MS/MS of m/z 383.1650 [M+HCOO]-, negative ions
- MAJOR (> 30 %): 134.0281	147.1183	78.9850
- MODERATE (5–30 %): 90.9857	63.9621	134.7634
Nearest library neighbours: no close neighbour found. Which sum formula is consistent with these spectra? C17H26N2O3S. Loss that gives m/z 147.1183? C7H12N2O5S. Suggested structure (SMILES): CC(C)(C)c1ccc(CCNC(=O)N2CCS(=O)(=O)CC2)cc1. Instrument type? Bruker timsTOF Pro 2. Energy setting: 60 eV. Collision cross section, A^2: 189.4.
